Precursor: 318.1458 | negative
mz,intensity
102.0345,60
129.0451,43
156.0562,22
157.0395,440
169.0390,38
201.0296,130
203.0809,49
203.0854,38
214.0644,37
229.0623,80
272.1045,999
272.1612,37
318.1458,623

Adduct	[M-H]-
Neutral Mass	319.1532
Candidate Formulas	C16H21N3O4 (-0.4 ppm), C10H23F2N3O6 (-7.6 ppm), C14H18FN7O (-8.2 ppm); 31 CHNOPSFCl formulas within 10 ppm
Formula	C16H21N3O4
Precursor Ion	C16H20N3O4-
Fragments	272.1045 C14H14N3O3-; 229.0623 C12H9N2O3-; 203.0809 C11H11N2O2-; 201.0296 C10H5N2O3-; 157.0395 C9H5N2O-
Neutral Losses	C2H6O (ethanol) to 272.1045
Rdbe	8
Smiles	CCOC(=O)c1[nH]c2ccccc2c1NC(=O)N(CC)CCO
Name	ethyl 3-{[ethyl(2-hydroxyethyl)carbamoyl]amino}-1H-indole-2-carboxylate
Instrument	Bruker timsTOF Pro 2
Collision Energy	20/40/60 eV combined
Ccs	175.6
